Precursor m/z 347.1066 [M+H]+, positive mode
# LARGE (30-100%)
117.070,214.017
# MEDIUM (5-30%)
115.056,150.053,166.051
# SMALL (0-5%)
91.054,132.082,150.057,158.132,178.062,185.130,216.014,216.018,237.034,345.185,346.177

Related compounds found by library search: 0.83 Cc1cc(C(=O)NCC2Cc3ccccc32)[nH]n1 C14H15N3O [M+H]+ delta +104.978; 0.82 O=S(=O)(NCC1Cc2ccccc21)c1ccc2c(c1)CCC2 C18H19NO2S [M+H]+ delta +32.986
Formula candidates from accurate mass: C13H21ClF2O6 (-0.4 ppm), C10H15F5N6S (-1.7 ppm), C17H18N2O4S (+1.7 ppm), C10H15FN8O3S (+6.2 ppm); 93 CHNOPSFCl formulas within 10 ppm
What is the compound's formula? C17H18N2O4S
Which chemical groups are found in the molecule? methoxy, sulfonamide, carbamate, benzene ring
Structure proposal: COC(=O)Nc1ccc(S(=O)(=O)NCC2Cc3ccccc32)cc1
Which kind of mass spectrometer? Bruker timsTOF Pro 2
Collision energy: 20 eV
Collision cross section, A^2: 181.2
